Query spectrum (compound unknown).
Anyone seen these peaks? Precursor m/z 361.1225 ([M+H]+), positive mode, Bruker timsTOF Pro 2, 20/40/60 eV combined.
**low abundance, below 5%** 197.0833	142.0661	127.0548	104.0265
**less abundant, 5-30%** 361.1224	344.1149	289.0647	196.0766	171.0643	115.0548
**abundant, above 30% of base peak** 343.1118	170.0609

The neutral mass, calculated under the [M+H]+ assumption, is 361.1225 - 1.0073 = 360.1152 Da.
Accurate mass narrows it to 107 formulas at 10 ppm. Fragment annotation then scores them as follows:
C8H16ClF3N10O +0.8 ppm, 93%
C16H14F2N6O2 +1.6 ppm, 95%
C9H22FN6O4PS +2.0 ppm, 93%
C16H25O5PS -2.2 ppm, 93%
C18H20N2O4S +2.3 ppm, 100%
Fragment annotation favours C18H20N2O4S, with a +2.3 ppm error and RDBE of 10.
Peak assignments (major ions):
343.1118 C18H19N2O3S+, loss of water (H2O)
289.0647 C14H13N2O3S+, loss of C4H8O
196.0766 C13H10NO+, loss of C5H11NO3S
104.0265 C7H4O+, loss of C11H17N2O3S
The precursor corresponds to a C18H20N2O4S species with structure O=C(Nc1ccccc1)c1cccc(S(=O)(=O)N2CCCC(O)C2)c1.
